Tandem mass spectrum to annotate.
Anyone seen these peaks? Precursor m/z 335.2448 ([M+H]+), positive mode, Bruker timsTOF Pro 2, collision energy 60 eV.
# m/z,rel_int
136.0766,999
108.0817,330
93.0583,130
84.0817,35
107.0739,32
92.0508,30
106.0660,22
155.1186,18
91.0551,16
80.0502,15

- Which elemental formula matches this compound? C18H30N4O2
- Which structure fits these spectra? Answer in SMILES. CCN(CC)C1CCN(C(=O)NCc2c(C)cc(C)[nH]c2=O)CC1
- What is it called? 4-(diethylamino)-N-[(4,6-dimethyl-2-oxo-1,2-dihydropyridin-3-yl)methyl]piperidine-1-carboxamide
